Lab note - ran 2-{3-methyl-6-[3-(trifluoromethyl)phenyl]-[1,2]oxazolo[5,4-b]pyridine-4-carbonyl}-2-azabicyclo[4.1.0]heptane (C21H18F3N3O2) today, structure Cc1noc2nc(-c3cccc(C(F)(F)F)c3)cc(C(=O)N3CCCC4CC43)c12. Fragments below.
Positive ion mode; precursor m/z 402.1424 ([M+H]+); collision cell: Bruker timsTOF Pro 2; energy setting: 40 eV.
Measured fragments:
307.070,1.000 C15H10F3N2O2+; 345.099,0.234; 373.118,0.215 C20H16F3N2O2+; 334.083,0.172; 353.109,0.158 C20H15F2N2O2+; 277.060,0.157 C14H8F3N2O+; 322.082,0.151 C15H11F3N3O2+; 374.123,0.128; 343.083,0.126; 319.076,0.120; 305.065,0.119; 358.094,0.118; 359.097,0.117; 346.096,0.111; 252.065,0.100; 355.107,0.099; 317.090,0.097; 344.085,0.095; 333.097,0.090
CCS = 194.6
